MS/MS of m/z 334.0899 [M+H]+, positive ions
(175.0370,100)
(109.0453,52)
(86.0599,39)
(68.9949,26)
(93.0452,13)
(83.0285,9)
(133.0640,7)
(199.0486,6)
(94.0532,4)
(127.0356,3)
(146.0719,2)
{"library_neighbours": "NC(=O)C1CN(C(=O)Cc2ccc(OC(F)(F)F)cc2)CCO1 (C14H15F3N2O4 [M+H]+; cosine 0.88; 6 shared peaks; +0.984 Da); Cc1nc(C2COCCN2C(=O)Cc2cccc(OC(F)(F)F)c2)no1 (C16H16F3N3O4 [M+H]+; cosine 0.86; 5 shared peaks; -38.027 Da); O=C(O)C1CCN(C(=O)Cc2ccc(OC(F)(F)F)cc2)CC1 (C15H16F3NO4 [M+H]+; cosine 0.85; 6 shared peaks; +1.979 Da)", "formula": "C14H14F3NO5", "precursor_ion": "C14H15F3NO5+", "smiles": "O=C(O)C1CN(C(=O)Cc2ccc(OC(F)(F)F)cc2)CCO1", "instrument": "Bruker timsTOF Pro 2", "collision_energy": "60 eV", "ccs": "171.0"}
